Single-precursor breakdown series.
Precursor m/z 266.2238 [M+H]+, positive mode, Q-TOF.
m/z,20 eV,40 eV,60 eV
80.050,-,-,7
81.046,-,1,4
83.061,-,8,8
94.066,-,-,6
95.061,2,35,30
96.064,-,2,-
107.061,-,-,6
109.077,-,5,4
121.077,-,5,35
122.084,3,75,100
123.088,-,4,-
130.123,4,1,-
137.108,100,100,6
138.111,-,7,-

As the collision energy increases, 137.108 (C8H13N2+) gives way to 122.084 (C7H10N2+) as the dominant ion.
{"formula": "C15H27N3O", "smiles": "CC(C)(C)c1n[nH]cc1CNC1CCC(CO)CC1"}
